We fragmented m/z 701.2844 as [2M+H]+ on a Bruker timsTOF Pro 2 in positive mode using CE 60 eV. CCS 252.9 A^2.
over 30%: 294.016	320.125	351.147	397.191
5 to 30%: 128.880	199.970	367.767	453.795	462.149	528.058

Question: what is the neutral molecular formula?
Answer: C19H18N4O3
Question: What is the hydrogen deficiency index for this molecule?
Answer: 13
